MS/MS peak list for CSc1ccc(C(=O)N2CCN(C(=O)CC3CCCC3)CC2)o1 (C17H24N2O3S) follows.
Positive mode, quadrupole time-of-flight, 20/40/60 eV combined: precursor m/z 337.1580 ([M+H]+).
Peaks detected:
227.086   100; 141.001   61; 85.011   47; 83.086   14; 113.072   11; 337.159   7; 184.043   6; 229.082   6; 113.006   4; 142.997   3
